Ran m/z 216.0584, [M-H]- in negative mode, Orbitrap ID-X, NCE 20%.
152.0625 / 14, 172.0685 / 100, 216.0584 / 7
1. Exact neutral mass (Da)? 217.0663
2. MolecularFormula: C8H9F2N3O2
3. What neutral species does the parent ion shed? CO2 (carbon dioxide) to 172.0685
4. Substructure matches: carboxylic acid
5. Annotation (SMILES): O=C(O)C1CCc2nnc(C(F)F)n2C1
